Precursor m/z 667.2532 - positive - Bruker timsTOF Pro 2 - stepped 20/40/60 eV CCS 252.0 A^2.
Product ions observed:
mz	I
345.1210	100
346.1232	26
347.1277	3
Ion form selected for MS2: [2M+Na]+
Neutral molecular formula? C19H18N2O3
